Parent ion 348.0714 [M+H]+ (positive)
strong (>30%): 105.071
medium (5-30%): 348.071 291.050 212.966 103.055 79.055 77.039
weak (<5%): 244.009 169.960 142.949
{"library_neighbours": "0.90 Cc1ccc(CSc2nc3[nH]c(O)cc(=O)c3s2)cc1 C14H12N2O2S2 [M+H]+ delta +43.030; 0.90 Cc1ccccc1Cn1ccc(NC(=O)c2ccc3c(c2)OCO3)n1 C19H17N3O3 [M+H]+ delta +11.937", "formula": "C16H18BrN3O", "fragments": "212.966 C7H6BrN2O+; 105.071 C8H9+; 103.055 C8H7+; 79.055 C6H7+; 77.039 C6H5+", "groups": "urea, benzene ring, pyridine, aryl bromide", "name": "1-(5-bromo-6-methylpyridin-2-yl)-3-methyl-3-[(4-methylphenyl)methyl]urea", "smiles": "Cc1ccc(CN(C)C(=O)Nc2ccc(Br)c(C)n2)cc1", "instrument": "Bruker timsTOF Pro 2", "collision_energy": "stepped 20/40/60 eV", "ccs": "173.3"}
